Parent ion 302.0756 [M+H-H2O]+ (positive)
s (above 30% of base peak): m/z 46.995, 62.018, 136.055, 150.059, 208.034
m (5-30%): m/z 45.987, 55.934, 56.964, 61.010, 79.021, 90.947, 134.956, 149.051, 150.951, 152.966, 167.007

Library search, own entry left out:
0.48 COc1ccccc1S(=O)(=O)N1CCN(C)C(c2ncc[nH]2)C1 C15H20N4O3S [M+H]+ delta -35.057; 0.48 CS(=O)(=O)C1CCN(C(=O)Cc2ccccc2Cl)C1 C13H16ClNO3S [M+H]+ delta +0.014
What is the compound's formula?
C15H14FN3O2S
Which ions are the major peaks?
208.034 C9H7FN3S+, 167.007 C7H4FN2S+, 46.995 CH3S+
Instrument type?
Orbitrap ID-X
CE:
60% (normalized)
